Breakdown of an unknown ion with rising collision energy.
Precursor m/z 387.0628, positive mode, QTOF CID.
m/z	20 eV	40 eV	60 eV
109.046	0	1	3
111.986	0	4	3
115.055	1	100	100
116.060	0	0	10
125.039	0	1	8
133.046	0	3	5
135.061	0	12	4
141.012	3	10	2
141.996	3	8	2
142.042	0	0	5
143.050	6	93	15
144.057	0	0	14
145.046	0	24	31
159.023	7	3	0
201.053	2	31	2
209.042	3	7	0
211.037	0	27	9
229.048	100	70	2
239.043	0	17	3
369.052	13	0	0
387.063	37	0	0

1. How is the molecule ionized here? [M+H]+
2. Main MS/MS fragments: 369.052 C16H12F3N2O3S+, 229.048 C11H8F3O2+, 211.037 C11H6F3O+, 201.053 C10H8F3O+, 145.046 C7H7F2O+, 144.057 C10H8O+
3. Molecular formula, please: C16H13F3N2O4S
4. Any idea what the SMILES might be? O=C(O)c1csc(CNC(=O)C2CC2c2ccccc2OC(F)(F)F)n1
